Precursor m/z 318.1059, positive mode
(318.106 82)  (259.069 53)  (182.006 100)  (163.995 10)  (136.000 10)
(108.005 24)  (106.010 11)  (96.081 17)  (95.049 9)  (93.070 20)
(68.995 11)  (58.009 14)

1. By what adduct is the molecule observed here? [M+H]+
2. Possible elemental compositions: C13H14F3N3O3 (-0.3 ppm), C9H24N3O3PS2 (-3.3 ppm), C9H16N7O4P (-4.8 ppm); 28 CHNOPSFCl formulas within 5 ppm
3. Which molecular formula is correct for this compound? C13H14F3N3O3
4. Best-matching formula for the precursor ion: C13H15F3N3O3+
5. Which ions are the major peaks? 259.069 C11H10F3N2O2+; 163.995 C5HF3NO2+; 136.000 C4HF3NO+; 108.005 C3HF3N+; 96.081 C6H10N+; 95.049 C6H7O+; 93.070 C7H9+; 68.995 CF3+
6. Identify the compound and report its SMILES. O=C1CCC2CN(C(=O)c3coc(C(F)(F)F)n3)CCC2N1
7. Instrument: Orbitrap ID-X, MSn scans merged into one pseudo-MS2
8. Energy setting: merged NCE 20/40/45/60
